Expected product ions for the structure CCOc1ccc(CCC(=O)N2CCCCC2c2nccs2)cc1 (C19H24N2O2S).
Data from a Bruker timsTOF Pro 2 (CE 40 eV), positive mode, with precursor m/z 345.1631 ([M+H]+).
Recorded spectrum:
intense [above 30% of base peak] at m/z 84.0809 [C5H10N+]	86.0060 [C3H4NS+].
moderate [5-30%] at m/z 107.0497 [C7H7O+]	135.0809 [C9H11O+]	152.0534 [C8H10NS+].
faint [below 5%] at m/z 169.0798 [C8H13N2S+].
Ion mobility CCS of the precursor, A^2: 175.6
